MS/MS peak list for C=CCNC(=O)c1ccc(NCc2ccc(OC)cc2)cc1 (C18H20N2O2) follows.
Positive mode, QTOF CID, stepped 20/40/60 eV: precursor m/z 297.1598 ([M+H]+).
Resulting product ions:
m/e	77.039	78.046	91.054	121.065	240.103	297.160
Relative	9	6	7	100	25	30
assignment	C6H5+	C6H6+	C7H7+	C8H9O+	C15H14NO2+	C18H21N2O2+
Ion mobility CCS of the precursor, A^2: 180.1
